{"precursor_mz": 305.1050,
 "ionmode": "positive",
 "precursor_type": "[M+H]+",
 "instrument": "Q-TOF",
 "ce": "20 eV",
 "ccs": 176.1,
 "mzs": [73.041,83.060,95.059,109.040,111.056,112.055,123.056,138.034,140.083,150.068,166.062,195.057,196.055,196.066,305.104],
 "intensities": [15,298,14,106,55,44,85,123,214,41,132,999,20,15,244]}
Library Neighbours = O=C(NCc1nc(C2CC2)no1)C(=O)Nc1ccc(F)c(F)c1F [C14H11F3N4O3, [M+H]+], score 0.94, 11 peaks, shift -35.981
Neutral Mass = 304.0972
Formula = C14H13FN4O3
Fragments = 195.057 C9H8FN2O2+, 109.040 C5H5N2O+, 83.060 C4H7N2+
Smiles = O=C(NCc1nc(C2CC2)no1)C(=O)Nc1cccc(F)c1
Name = N-[(3-cyclopropyl-1,2,4-oxadiazol-5-yl)methyl]-N'-(3-fluorophenyl)ethanediamide
